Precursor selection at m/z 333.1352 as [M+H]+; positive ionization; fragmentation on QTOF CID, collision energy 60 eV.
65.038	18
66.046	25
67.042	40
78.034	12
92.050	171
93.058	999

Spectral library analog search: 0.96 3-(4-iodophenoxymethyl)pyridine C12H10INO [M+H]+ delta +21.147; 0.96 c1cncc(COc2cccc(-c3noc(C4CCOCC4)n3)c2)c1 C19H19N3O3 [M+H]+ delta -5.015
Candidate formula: C19H16N4O2
Determine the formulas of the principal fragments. 93.058 C6H7N+; 92.050 C6H6N+; 67.042 C4H5N+
Deduced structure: N#CC1(c2nc(-c3cccc(OCc4cccnc4)c3)no2)CCC1
